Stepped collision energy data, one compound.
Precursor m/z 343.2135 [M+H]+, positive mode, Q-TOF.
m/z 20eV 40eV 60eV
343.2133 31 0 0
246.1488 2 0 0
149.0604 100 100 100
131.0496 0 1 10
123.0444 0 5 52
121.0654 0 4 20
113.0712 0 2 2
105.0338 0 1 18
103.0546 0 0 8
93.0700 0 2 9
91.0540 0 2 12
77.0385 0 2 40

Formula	C19H26N4O2
Smiles	Cc1nc(C)n(CC2CCCN(Cc3ccc4c(c3)OCCO4)C2)n1
